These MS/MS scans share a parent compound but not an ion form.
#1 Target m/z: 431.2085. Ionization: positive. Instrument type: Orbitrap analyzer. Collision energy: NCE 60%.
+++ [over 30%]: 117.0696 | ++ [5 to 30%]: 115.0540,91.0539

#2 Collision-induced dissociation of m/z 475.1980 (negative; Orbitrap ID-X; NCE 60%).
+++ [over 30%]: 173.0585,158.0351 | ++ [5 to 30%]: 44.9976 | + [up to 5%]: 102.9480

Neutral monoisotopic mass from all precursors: 430.2012 from 431.2085 as [M+H]+; 430.1998 from 475.1980 as [M+HCOO]-.
Q: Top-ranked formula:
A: C25H26N4O3
Q: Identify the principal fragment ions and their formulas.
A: from the [M+H]+ precursor, 117.0696 C9H9+; 115.0540 C9H7+; 91.0539 C7H7+
Q: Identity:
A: N-(4-{5-[1-(1-PHENYLCYCLOPROPANECARBONYL)PIPERIDIN-4-YL]-1,2,4-OXADIAZOL-3-YL}PHENYL)ACETAMIDE
Q: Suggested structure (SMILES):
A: CC(=O)Nc1ccc(-c2noc(C3CCN(C(=O)C4(c5ccccc5)CC4)CC3)n2)cc1
